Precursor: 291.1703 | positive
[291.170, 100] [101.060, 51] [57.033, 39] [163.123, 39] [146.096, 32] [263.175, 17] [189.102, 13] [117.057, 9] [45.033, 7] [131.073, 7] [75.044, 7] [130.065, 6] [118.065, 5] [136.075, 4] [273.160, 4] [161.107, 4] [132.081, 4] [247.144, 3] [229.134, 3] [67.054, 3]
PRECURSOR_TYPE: [M+H]+
Formula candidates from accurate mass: C16H22N2O3 (-0.1 ppm), C9H22N8OS (-2.4 ppm), C11H23ClN6O (+2.9 ppm), C10H23N6O2P (+3.5 ppm), C11H22F4N2O2 (+4.4 ppm); 7 CHNOPSFCl formulas within 5 ppm
What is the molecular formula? C16H22N2O3
Interpreted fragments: 263.175 C15H23N2O2+, 189.102 C11H13N2O+, 163.123 C10H15N2+, 146.096 C10H12N+, 117.057 C8H7N+, 101.060 C5H9O2+, 57.033 C3H5O+, 45.033 C2H5O+
Detected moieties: amide, pyridine, piperidine
Structure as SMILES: CC1OCCOC1C(=O)N1CCC(c2ccccn2)CC1
Instrument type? Orbitrap ID-X, MSn scans merged into one pseudo-MS2
Energy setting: merged NCE 20/30/40/60
